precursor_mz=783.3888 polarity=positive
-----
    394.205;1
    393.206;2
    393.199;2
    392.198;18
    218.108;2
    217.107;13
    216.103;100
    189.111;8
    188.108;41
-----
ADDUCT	[2M+H]+
NEUTRAL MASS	391.1896
FORMULA	C23H25N3O3
PRECURSOR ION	C46H51N6O6+
SMILES	O=C1CCCc2cc(NC(=O)C(c3ccccc3)N3CCCCC3=O)ccc2N1
INSTRUMENT	Bruker timsTOF Pro 2
COLLISION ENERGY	20/40/60 eV combined
CCS	288.2
